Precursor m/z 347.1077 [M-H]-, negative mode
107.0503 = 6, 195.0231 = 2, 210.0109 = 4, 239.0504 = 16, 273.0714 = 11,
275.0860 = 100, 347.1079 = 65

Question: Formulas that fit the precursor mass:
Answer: C13H23ClF2O6 (-0.4 ppm), C17H20N2O4S (+1.7 ppm), C15H22FO6P (+3.4 ppm), C17H23ClF2OS (+6.8 ppm), C12H18F2N6O2S (-8.7 ppm); 92 CHNOPSFCl formulas within 10 ppm
Question: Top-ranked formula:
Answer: C17H20N2O4S
Question: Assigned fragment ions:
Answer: 275.0860 C14H15N2O2S-, 273.0714 C14H13N2O2S-, 239.0504 C10H11N2O3S-
Question: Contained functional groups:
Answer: amide, sulfonamide, benzene ring
Question: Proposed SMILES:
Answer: c1c(CNC(=O)C(C)Oc2cccc(C)c2)cccc1S(N)(=O)=O
Question: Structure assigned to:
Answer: 2-(3-methylphenoxy)-N-[(3-sulfamoylphenyl)methyl]propanamide
Question: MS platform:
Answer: Bruker timsTOF Pro 2
Question: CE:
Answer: 20 eV
Question: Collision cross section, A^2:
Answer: 181.6
